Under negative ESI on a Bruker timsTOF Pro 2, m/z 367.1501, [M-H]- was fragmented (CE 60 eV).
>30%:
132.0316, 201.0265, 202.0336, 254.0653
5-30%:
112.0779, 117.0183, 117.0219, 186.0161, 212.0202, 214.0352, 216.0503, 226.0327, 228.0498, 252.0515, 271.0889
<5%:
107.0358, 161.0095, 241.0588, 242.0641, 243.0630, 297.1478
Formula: C16H19F3N6O
Smiles: O=C(C1CCCC1)N1CCC(Nc2nc(C(F)(F)F)nc3[nH]cnc23)C1
